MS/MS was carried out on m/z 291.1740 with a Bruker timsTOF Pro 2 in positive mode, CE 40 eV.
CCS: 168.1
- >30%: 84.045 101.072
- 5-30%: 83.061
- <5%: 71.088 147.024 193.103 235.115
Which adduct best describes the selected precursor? [M+H]+. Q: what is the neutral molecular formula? C13H26N2O3S. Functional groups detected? lactam, sulfonamide. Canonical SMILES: CC(C)(C)CS(=O)(=O)NC1CC(=O)N(C(C)(C)C)C1.
